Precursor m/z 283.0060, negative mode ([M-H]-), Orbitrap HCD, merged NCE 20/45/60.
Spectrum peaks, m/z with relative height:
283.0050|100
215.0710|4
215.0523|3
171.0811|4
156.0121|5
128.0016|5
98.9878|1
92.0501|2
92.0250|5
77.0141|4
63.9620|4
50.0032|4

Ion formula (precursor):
C10H8ClN4O2S-
Predicted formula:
C10H9ClN4O2S
Hydrogen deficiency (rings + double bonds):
8
What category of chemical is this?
Benzene and substituted derivatives / Benzenesulfonamides
Substructures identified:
aniline nitrogen, sulfonamide, benzene ring, aryl chloride
Predicted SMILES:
n1nc(NS(=O)(=O)c2ccc(N)cc2)ccc1Cl
What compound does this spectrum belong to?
Sulfachloropyridazine
